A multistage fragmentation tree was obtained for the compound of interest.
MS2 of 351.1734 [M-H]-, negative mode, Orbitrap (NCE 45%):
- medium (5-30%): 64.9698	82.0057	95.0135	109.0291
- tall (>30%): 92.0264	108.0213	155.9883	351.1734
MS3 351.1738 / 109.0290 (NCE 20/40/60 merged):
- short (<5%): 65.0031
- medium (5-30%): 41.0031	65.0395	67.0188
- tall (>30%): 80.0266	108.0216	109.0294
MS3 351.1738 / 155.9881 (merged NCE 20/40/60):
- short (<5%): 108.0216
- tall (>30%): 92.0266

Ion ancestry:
C18H27N2O3S-, minus C12H23N2 gives C6H4O3S-
Suggest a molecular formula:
C18H28N2O3S
What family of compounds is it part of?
Benzene and substituted derivatives / Benzenesulfonamides
Q: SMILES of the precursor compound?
CC1CCN(CCC2CCCN2S(=O)(=O)c2cccc(O)c2)CC1
